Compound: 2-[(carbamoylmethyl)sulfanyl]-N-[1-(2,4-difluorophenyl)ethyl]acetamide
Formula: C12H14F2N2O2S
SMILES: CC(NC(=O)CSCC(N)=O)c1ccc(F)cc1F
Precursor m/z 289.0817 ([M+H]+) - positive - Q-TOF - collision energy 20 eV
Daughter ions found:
mz_values = [104.0168, 132.0127, 141.0515, 149.0383, 289.0840];
intensity_values = [195, 439, 1000, 203, 22];
annotation = ["C3H6NOS+", "C4H6NO2S+", "C8H7F2+", "", "C12H15F2N2O2S+"]
CCS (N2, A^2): 164.1
